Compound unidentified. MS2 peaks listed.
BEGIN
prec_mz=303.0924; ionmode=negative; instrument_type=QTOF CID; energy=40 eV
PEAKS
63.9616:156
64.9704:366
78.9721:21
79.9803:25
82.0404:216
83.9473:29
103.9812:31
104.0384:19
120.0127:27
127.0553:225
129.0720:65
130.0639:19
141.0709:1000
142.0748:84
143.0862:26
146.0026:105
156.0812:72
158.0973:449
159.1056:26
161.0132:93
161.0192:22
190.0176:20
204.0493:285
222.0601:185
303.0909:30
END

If [M-H]- is correct, the neutral compound is 303.0924 + 1.0073 = 304.0997 Da.
Considering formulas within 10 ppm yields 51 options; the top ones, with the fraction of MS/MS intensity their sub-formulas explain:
C14H16N4O2S +0.9 ppm, 98%
C11H17FN4O3S -2.8 ppm, 99%
C8H18F2N4O4S -6.6 ppm, 99%
Candidate C14H16N4O2S preferred (+0.9 ppm, RDBE 9); candidates such as C11H17FN4O3S achieve the same coverage only with more heteroatom kinds.
Here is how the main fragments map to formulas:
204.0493 C11H10NOS-, loss of C3H5N3O
158.0973 C11H12N-, loss of C3H3N3O2S
141.0709 C11H9-, loss of C3H6N4O2S
127.0553 C10H7-, loss of C4H8N4O2S
64.9704 HO2S-, loss of C14H14N4
Fragmentation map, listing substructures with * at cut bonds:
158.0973 *NC1C2CCc3ccccc3C21
141.0709 *C1C2CCc3ccccc3C12
127.0553 *C1CCc2ccccc2C1*
In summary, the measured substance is Cn1nncc1S(=O)(=O)NC1C2CCc3ccccc3C21, of composition C14H16N4O2S.
